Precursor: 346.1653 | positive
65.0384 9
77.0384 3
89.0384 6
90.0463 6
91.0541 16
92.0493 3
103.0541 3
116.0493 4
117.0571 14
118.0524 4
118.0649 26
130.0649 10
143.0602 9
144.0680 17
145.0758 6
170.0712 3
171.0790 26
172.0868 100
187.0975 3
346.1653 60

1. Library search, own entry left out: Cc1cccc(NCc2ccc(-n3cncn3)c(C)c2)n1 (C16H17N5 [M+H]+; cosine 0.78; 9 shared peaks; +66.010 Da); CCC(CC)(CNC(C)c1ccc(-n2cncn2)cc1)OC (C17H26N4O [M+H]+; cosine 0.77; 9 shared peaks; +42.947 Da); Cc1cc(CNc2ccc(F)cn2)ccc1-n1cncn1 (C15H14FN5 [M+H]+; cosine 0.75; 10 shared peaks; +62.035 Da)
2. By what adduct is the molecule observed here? [M+H]+
3. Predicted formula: C20H19N5O
4. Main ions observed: 172.0868 C10H10N3+; 171.0790 C10H9N3+; 144.0680 C9H8N2+; 118.0649 C8H8N+; 117.0571 C8H7N+
5. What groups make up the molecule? amide; benzene ring; pyridine; indole; pyrazole
6. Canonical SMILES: Cn1nccc1-c1ccc(CNC(=O)Cn2ccc3ccccc32)cn1
7. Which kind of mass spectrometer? Orbitrap ID-X, MSn scans merged into one pseudo-MS2
8. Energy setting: stepped or merged NCE 20/40/45/60
